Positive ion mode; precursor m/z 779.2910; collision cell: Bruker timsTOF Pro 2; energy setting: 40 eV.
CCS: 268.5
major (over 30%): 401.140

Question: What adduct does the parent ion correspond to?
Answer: [2M+Na]+
Question: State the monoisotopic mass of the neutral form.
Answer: 378.1503
Question: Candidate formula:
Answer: C18H20F2N4O3
